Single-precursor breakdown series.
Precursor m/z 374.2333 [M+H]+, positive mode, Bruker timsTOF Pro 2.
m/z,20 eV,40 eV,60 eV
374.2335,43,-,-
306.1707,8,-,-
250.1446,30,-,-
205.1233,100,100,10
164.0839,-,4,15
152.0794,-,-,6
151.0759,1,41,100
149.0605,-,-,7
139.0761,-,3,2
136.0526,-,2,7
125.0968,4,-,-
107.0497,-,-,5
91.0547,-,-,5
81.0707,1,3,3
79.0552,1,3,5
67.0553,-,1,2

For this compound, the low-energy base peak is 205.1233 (C13H17O2+) and the high-energy base peak is 151.0759 (C9H11O2+).
{"fragments": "250.1446 C14H20NO3+, 205.1233 C13H17O2+, 164.0839 C10H12O2+, 151.0759 C9H11O2+", "formula": "C22H31NO4", "smiles": "COc1ccc(C2(C(=O)NC3CCOC4(CCC4)C3)CCCC2)cc1OC"}
